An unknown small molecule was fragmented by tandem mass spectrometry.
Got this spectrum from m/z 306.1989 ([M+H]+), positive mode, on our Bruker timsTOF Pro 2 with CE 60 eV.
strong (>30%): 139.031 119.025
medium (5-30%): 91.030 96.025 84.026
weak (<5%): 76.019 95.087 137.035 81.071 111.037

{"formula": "C17H24FN3O", "smiles": "CC1CCN(C(=O)Nc2ccc(F)nc2)CC12CCCCC2"}
